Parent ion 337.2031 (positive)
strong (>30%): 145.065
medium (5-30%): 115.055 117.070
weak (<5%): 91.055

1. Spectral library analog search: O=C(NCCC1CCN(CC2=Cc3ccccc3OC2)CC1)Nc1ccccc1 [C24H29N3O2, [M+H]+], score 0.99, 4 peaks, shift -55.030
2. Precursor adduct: [M+H]+
3. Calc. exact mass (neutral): 336.1950
4. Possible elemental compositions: C17H33FOS2 (+0.4 ppm), C20H24N4O (+2.4 ppm), C15H30FN2O3P (-5.9 ppm), C15H24F4N4 (+6.3 ppm); 25 CHNOPSFCl formulas within 10 ppm
5. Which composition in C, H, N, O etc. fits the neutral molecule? C20H24N4O
6. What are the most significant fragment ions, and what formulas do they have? 145.065 C10H9O+, 117.070 C9H9+, 115.055 C9H7+
7. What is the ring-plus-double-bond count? 11
8. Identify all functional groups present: amide, benzene ring
9. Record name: 1-(2,3-dihydro-1H-indene-5-carbonyl)-4-(6-methylpyridazin-3-yl)-1,4-diazepane
10. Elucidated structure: Cc1ccc(N2CCCN(C(=O)c3ccc4c(c3)CCC4)CC2)nn1
11. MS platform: Bruker timsTOF Pro 2
12. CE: 40 eV
13. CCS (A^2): 180.9
